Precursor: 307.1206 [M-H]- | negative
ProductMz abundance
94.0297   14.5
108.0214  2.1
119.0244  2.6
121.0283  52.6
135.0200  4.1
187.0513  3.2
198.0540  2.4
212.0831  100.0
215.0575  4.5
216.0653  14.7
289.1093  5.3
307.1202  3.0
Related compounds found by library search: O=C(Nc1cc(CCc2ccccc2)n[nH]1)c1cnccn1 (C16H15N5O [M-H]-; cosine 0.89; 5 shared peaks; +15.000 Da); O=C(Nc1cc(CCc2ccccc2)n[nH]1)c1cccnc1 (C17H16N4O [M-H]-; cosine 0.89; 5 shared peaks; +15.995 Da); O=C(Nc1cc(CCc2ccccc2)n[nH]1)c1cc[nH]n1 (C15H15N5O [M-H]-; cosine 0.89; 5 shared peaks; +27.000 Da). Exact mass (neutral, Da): 308.1273. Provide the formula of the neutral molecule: C17H16N4O2. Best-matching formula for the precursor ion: C17H15N4O2-. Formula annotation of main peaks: 216.0653 C10H8N4O2-, 212.0831 C12H10N3O-, 94.0297 C5H4NO-. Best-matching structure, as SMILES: O=C(Nc1cc(CCc2ccccc2)n[nH]1)c1ccc(O)nc1. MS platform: Bruker timsTOF Pro 2. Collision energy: 40 eV. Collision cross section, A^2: 181.8.
